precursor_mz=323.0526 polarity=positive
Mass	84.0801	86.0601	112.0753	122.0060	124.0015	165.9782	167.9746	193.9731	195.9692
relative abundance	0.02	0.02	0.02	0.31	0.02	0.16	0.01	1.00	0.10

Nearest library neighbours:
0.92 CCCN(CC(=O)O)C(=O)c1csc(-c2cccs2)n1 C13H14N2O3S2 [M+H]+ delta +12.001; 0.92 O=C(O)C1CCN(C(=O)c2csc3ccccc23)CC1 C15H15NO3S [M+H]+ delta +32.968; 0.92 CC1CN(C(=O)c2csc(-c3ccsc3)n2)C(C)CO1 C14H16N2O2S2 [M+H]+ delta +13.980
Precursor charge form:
[M+H]+
Computed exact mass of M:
322.0446
Possible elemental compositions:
C12H14ClF2N2O2P (+1.2 ppm), C14H14N2O3S2 (+2.3 ppm), C13H10N2O8 (+5.0 ppm), C15H15O4PS (+7.6 ppm); 100 CHNOPSFCl formulas within 10 ppm
State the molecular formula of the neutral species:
C14H14N2O3S2
Which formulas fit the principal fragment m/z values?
193.9731 C8H4NOS2+, 165.9782 C7H4NS2+
Lost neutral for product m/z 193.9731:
C6H11NO2
Substructures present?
carboxylic acid; amide; piperidine; thiophene; thiazole
Putative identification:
1-[2-(thiophen-2-yl)-1,3-thiazole-4-carbonyl]piperidine-4-carboxylic acid
What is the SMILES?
O=C(O)C1CCN(C(=O)c2csc(-c3cccs3)n2)CC1
Instrument:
Bruker timsTOF Pro 2
Collision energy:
40 eV
CCS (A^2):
171.6
